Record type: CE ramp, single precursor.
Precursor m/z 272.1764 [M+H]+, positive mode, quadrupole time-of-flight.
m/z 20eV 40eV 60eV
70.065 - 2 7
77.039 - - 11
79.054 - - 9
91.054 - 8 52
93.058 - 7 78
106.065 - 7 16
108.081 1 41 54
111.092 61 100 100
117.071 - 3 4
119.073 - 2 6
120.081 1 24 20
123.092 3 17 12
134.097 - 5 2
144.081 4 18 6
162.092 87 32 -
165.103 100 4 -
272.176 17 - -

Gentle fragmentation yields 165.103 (C9H13N2O+) as the main ion, while stronger fragmentation makes 111.092 (C6H11N2+) the main ion.
- Fragment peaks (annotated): 165.103 C9H13N2O+; 162.092 C10H12NO+; 144.081 C10H10N+; 123.092 C7H11N2+; 120.081 C8H10N+; 111.092 C6H11N2+; 108.081 C7H10N+; 106.065 C7H8N+
- Formula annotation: C16H21N3O
- Structure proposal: Cc1ccc(NC(=O)CCn2nc(C)c(C)c2C)cc1
